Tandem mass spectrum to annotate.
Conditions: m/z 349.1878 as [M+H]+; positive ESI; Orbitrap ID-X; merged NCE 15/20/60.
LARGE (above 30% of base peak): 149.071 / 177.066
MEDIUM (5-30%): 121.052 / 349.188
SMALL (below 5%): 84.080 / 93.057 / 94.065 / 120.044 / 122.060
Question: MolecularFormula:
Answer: C17H24N4O4
Question: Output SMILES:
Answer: c1(=O)ccc(C2CC2)nn1CC(=O)NC1CCN(C(=O)OCC)CC1
